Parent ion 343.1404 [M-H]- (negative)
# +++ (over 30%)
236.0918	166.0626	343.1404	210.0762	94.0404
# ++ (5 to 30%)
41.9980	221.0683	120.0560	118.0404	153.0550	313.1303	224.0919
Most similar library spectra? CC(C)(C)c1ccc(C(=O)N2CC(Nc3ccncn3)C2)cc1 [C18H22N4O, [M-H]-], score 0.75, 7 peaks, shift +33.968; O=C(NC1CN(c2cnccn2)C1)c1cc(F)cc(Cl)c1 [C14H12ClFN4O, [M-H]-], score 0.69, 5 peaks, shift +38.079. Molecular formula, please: C17H20N4O4. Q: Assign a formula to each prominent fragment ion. 236.0918 C12H14NO4-; 210.0762 C10H12NO4-; 120.0560 C6H6N3-; 94.0404 C4H4N3-; 41.9980 CNO-. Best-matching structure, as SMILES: COc1cc(C(=O)NC2CN(c3cnccn3)C2)cc(OC)c1OC. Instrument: Orbitrap ID-X. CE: 30% (normalized).
